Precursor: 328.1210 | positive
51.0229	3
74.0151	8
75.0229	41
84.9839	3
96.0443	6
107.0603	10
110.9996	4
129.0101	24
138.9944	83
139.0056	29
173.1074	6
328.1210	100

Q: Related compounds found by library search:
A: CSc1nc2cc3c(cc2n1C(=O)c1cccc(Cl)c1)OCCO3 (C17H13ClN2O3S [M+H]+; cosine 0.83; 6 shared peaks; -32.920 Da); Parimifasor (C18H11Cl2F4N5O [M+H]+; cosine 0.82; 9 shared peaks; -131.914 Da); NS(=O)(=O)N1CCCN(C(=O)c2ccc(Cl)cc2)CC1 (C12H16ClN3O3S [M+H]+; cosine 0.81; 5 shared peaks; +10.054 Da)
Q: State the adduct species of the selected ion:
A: [M+H]+
Q: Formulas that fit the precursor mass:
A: C18H18ClN3O (-0.4 ppm), C9H19F5N3O2P (+0.7 ppm), C16H14FN5O2 (+1.7 ppm), C14H19FN3O3P (-3.3 ppm); 21 CHNOPSFCl formulas within 5 ppm
Q: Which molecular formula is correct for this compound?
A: C18H18ClN3O
Q: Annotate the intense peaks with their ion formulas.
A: 138.9944 C7H4ClO+; 107.0603 C6H7N2+; 75.0229 C6H3+
Q: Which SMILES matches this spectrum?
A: O=C(c1cccc(Cl)c1)N1CCC2CN(c3ccccn3)CC21
Q: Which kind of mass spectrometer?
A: Orbitrap ID-X, MSn scans merged into one pseudo-MS2
Q: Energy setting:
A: NCE 20/40/45/60 merged
